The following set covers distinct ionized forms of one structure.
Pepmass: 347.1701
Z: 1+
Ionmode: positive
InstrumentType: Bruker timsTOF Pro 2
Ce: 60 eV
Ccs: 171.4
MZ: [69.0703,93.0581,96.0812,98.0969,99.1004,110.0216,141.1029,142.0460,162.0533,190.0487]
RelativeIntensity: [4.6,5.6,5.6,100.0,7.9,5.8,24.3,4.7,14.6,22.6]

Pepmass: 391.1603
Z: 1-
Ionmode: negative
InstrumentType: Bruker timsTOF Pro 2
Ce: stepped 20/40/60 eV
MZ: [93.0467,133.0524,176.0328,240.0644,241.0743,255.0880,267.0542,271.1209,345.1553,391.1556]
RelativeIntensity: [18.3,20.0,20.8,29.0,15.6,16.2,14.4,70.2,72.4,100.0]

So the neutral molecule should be 346.1628 from 347.1701 as [M+H]+, 346.1621 from 391.1603 as [M+HCOO]-.
formula	C15H21F3N4O2
fragments	from the [M+H]+ precursor, 190.0487 C8H7F3NO+; 162.0533 C7H7F3N+; 141.1029 C7H13N2O+; 98.0969 C6H12N+; 96.0812 C6H10N+
smiles	O=C(NCc1ccc(OCC(F)(F)F)nc1)NCC1CCNCC1
